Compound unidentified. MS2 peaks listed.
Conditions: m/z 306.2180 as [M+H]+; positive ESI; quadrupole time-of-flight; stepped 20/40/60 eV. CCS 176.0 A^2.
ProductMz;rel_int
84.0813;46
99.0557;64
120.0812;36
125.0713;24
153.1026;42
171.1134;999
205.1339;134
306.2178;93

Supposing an [M+H]+ ion, M works out to 306.2180 - 1.0073 = 305.2107 Da.
Within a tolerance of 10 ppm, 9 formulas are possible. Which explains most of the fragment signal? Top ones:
C10H27N9S -0.9 ppm, 78%
C17H27N3O2 +1.3 ppm, 100%
C14H28FN3O3 -2.4 ppm, 82%
C14H31N3O2S -9.7 ppm, 82%
Fragment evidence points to C17H27N3O2; deviation +1.3 ppm, 6 rings plus double bonds.
Going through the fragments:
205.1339 C12H17N2O+, loss of C5H11NO
171.1134 C8H15N2O2+, loss of C9H13N
153.1026 C8H13N2O+, loss of C9H15NO
120.0812 C8H10N+, loss of C9H18N2O2
99.0557 C4H7N2O+, loss of C13H21NO
84.0813 C5H10N+, loss of C12H18N2O2; tetrahydropyridinium (piperidine type)
Assign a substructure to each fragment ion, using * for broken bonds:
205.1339 *C(=O)NCCN(CC)c1ccccc1C
171.1134 *CCNC(=O)N1CCC(O)CC1
153.1026 *CCNC(=O)N1CCC(*)CC1
84.0813 *C1CCN(*)CC1
Verdict: N-{2-[ethyl(2-methylphenyl)amino]ethyl}-4-hydroxypiperidine-1-carboxamide, formula C17H27N3O2, SMILES N(CCN(CC)c1ccccc1C)C(=O)N1CCC(O)CC1.
